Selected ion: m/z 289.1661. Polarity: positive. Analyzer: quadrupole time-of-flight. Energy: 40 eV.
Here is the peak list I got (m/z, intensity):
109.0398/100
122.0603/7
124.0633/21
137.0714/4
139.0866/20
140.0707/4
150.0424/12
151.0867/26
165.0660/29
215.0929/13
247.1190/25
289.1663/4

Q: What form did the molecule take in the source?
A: [M+H]+
Q: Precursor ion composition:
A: C15H21N4O2+
Q: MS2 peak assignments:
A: 247.1190 C12H15N4O2+, 215.0929 C11H11N4O+, 165.0660 C8H9N2O2+, 151.0867 C8H11N2O+, 150.0424 C7H6N2O2+, 139.0866 C7H11N2O+, 124.0633 C6H8N2O+, 109.0398 C5H5N2O+
Q: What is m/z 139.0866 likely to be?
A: C7H11N2O+
Q: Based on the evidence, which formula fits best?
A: C15H20N4O2
Q: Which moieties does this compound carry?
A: amide; methoxy; pyridine; pyrazole
Q: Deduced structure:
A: O=C(Nc1ccc(OC)nc1C)c1cnn(C(C)C)c1C
